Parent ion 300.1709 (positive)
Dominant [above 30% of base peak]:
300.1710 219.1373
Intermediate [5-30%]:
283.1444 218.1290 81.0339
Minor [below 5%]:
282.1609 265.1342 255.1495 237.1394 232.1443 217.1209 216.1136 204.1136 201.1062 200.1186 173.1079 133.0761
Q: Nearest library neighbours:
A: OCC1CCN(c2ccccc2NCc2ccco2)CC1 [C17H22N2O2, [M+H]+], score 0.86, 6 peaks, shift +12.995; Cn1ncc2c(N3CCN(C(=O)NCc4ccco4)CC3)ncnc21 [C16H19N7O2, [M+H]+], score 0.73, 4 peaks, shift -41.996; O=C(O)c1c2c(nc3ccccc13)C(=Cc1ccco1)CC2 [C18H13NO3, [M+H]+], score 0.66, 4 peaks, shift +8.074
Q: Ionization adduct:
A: [M+H]+
Q: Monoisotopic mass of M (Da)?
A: 299.1634
Q: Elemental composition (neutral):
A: C17H21N3O2
Q: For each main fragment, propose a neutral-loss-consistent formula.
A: 283.1444 C17H19N2O2+, 218.1290 C12H16N3O+, 81.0339 C5H5O+
Q: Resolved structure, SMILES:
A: NC(=O)C1CCN(c2ccccc2NCc2ccco2)CC1
Q: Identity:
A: 1-(2-{[(furan-2-yl)methyl]amino}phenyl)piperidine-4-carboxamide
Q: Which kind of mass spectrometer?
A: Bruker timsTOF Pro 2
Q: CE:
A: 20 eV
Q: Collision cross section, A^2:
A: 166.1
